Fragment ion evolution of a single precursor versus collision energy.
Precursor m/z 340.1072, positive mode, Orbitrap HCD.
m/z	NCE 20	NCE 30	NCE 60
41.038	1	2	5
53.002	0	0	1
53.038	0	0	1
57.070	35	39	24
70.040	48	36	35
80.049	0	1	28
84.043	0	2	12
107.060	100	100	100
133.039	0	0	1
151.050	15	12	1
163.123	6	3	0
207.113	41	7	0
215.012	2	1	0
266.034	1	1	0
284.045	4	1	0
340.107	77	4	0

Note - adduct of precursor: [M+H]+
Fragmentation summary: 84.043 C2H4N4+, 70.040 C2H4N3+, 57.070 C4H9+
Which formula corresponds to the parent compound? C13H17N5O4S
2D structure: CCCCOC(=O)Nc1ccc(S(=O)(=O)Nn2cnnc2)cc1
